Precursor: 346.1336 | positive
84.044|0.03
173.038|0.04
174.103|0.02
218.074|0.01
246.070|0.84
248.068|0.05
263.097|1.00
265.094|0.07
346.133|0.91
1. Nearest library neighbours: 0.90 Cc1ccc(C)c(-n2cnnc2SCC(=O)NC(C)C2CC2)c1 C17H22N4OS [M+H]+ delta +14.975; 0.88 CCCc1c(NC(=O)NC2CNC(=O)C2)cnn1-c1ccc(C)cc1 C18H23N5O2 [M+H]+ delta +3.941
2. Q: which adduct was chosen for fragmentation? [M+H]+
3. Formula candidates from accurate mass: C16H19N5O2S (+1.1 ppm), C11H20ClN9S (+3.6 ppm), C23H20ClN (-6.1 ppm), C10H19ClF3N7O (-8.2 ppm); 64 CHNOPSFCl formulas within 10 ppm
4. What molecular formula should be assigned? C16H19N5O2S
5. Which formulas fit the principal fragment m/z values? 263.097 C12H15N4OS+, 246.070 C12H12N3OS+, 173.038 C6H9N2O2S+, 84.044 C4H6NO+
6. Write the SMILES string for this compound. CCc1ccccc1-n1cnnc1SCC(=O)NC1CNC(=O)C1
7. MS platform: Bruker timsTOF Pro 2
8. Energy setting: 20 eV
9. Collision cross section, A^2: 175.6
